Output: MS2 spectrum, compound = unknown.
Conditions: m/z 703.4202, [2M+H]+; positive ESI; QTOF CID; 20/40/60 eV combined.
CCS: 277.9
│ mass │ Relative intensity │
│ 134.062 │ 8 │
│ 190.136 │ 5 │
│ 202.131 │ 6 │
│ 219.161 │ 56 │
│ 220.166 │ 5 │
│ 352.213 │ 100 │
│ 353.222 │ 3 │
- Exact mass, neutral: 351.2059
- Calculated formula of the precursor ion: C40H51N10O2+
- Formula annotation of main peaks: 352.213 C20H26N5O+, 219.161 C12H19N4+, 190.136 C11H16N3+, 134.062 C8H8NO+
- Give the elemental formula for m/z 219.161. C12H19N4+
- Which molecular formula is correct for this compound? C20H25N5O
- Unsaturation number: 11
- What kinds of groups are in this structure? amide, pyridine, pyrrolidine
- 2D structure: Cc1cnccc1CC(=O)N1CC(c2nc(C3CC3)n[nH]2)C(C2CC2)C1
